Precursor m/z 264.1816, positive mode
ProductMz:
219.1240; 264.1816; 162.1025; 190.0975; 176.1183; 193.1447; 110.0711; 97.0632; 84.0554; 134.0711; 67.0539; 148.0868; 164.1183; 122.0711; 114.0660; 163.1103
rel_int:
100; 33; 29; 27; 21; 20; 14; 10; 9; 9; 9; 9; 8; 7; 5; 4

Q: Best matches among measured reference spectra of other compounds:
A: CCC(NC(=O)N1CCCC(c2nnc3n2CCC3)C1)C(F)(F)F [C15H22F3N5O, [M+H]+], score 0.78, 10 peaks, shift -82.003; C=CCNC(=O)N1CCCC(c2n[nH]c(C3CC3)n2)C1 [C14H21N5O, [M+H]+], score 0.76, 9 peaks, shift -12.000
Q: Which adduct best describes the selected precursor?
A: [M+H]+
Q: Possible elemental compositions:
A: C13H29NS2 (+0.7 ppm), C13H21N5O (-1.1 ppm), C12H25NO5 (+4.0 ppm)
Q: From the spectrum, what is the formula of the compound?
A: C13H21N5O
Q: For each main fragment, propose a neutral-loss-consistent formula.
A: 219.1240 C11H15N4O+; 193.1447 C10H17N4+; 190.0975 C10H12N3O+; 176.1183 C10H14N3+; 162.1025 C9H12N3+; 110.0711 C5H8N3+; 97.0632 C4H7N3+; 84.0554 C3H6N3+
Q: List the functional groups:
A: urea; pyrrolidine
Q: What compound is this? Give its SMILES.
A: CCNC(=O)N1CC(c2n[nH]c(C)n2)C(C2CC2)C1
Q: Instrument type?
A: Orbitrap ID-X
Q: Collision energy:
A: merged NCE 20/30/60
